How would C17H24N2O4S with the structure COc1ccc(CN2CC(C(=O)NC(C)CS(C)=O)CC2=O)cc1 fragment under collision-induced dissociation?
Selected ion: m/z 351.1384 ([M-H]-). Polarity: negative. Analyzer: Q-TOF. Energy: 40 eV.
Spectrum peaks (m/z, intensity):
{98.025, 999} {230.083, 298} {273.120, 216} {124.040, 195} {96.045, 72} {230.089, 55} {203.077, 47} {247.106, 41}
